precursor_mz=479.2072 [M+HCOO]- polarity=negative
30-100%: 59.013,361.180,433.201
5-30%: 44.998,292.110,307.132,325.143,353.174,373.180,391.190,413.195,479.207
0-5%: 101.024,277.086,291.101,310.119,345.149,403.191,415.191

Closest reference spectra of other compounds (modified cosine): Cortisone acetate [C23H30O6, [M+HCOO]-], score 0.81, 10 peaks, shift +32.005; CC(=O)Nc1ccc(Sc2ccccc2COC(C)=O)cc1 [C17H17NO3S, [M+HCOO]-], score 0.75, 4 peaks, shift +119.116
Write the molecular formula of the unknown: C24H31FO6
Give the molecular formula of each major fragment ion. 433.201 C24H30FO6-, 361.180 C24H25O3-, 353.174 C22H25O4-, 59.013 C2H3O2-, 44.998 CHO2-
Which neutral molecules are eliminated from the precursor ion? CH2O2 (formic acid from the adduct) to 433.201
Telltale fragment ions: 59.013 = acetate or sugar cross-ring ion
Q: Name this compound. Dexamethasone acetate
Tentative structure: CC(=O)OCC(=O)C1(O)C(C)CC2C3CCC4=CC(=O)C=CC4(C)C3(F)C(O)CC21C
Instrument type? Orbitrap ID-X, MSn scans merged into one pseudo-MS2
CE: NCE 15/20/40/60 merged
